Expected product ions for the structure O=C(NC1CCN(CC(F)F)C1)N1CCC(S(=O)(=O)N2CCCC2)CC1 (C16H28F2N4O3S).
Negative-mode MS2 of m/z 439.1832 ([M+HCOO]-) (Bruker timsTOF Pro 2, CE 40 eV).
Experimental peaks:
64.9712 31 HO2S-
134.0272 999 C4H8NO2S-
146.0273 23
148.0428 148 C5H10NO2S-
217.1020 25
373.1715 89 C16H26FN4O3S-
393.1777 113 C16H27F2N4O3S-
